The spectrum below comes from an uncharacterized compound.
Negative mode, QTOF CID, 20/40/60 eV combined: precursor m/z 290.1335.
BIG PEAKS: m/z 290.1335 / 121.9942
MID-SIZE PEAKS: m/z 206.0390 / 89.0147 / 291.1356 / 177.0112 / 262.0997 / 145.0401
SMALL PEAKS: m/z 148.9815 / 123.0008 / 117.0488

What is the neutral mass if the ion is [M-H]-? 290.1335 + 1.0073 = 291.1408 Da.
A 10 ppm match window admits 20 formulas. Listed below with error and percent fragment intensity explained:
C15H21N3OS +0.8 ppm, 91%
C13H23FNO3P +2.8 ppm, 76%
C8H18FN9S +6.1 ppm, 88%
In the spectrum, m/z 148.9815 is attributed to C6HN2OS- from C15H21N3OS, which C8H18FN9S cannot reproduce.
Record: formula C15H21N3OS; mass accuracy +0.8 ppm; RDBE 7; chosen by fragment support.
Formulas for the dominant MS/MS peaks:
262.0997 C13H16N3OS-, loss of ethylene (C2H4)
206.0390 C9H8N3OS-, loss of C6H12
177.0112 C8H5N2OS-, loss of C7H15N
148.9815 C6HN2OS-, loss of C9H19N
121.9942 C5H2N2S-, loss of C10H18NO
Structural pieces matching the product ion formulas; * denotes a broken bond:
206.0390 *CN(*)CCC(=O)Nc1sccc1C#N
177.0112 *CCC(=O)Nc1sccc1C#N
148.9815 *C(=O)Nc1sccc1C#N
121.9942 *Nc1sccc1C#N
What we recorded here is N-(3-cyanothiophen-2-yl)-3-[cyclopropyl(2-methylpropyl)amino]propanamide, with formula C15H21N3OS and SMILES CC(C)CN(CCC(=O)Nc1sccc1C#N)C1CC1.
